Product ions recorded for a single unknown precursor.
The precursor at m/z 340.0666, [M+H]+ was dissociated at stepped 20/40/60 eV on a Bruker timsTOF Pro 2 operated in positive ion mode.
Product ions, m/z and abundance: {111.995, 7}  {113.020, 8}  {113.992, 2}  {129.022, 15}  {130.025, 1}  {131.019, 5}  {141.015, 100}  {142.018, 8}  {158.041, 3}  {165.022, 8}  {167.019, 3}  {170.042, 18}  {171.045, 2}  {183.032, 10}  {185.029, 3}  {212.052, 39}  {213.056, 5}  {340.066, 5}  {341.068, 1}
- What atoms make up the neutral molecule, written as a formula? C15H12ClF2N3O2
- Proposed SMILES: O=C(CCNC(=O)c1ccc(F)cc1F)Nc1ccc(Cl)cn1
- Substance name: N-(5-chloropyridin-2-yl)-3-[(2,4-difluorophenyl)formamido]propanamide
